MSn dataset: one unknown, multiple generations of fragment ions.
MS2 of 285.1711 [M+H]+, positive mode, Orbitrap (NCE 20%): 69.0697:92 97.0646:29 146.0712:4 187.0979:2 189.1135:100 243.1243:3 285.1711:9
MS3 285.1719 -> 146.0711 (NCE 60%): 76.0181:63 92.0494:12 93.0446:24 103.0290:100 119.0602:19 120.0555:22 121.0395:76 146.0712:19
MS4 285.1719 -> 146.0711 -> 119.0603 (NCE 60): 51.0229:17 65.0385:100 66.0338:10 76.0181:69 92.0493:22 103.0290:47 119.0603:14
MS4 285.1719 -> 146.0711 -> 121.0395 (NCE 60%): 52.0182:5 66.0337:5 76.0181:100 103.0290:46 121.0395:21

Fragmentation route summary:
C16H21N4O+ -(C8H13NO)-> C8H8N3+ -(CHN)-> C7H7N2+
Formula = C16H20N4O
Smiles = N#Cc1cccc(N2CCN(C(=O)C3CCCC3)CC2)n1
